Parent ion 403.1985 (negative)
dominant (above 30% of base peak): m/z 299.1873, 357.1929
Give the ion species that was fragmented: [M+HCOO]-. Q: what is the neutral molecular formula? C19H26N4O3. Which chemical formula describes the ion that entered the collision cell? C20H27N4O5-. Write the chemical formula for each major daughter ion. 357.1929 C19H25N4O3-; 299.1873 C17H23N4O-. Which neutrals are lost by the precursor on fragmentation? CH2O2 (formic acid from the adduct) to 357.1929. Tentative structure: Cc1cc(C)cc(OCC(=O)NCC2CC(c3nncn3C)CC2O)c1. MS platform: Bruker timsTOF Pro 2. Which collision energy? 20 eV. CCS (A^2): 193.5.
